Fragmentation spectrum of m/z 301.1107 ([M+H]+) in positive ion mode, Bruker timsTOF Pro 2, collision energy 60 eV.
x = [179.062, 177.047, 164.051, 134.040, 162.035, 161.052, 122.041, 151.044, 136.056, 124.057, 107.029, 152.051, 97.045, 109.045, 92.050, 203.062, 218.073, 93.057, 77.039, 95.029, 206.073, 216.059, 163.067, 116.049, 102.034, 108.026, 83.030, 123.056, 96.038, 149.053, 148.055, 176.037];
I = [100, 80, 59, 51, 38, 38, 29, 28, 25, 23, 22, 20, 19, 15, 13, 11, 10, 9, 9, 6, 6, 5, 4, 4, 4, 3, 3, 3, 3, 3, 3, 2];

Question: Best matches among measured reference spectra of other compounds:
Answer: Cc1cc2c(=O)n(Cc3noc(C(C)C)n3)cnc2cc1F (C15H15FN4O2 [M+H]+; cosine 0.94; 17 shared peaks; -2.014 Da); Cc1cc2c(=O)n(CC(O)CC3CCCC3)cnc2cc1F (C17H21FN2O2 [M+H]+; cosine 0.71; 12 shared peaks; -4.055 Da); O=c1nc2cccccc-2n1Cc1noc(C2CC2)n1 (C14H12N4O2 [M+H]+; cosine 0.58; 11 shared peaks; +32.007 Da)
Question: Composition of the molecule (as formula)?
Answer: C15H13FN4O2
Question: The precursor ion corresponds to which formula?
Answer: C15H14FN4O2+
Question: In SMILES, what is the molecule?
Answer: Cc1cc2c(=O)n(Cc3noc(C4CC4)n3)cnc2cc1F
Question: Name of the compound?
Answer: 3-[(5-cyclopropyl-1,2,4-oxadiazol-3-yl)methyl]-7-fluoro-6-methyl-3,4-dihydroquinazolin-4-one
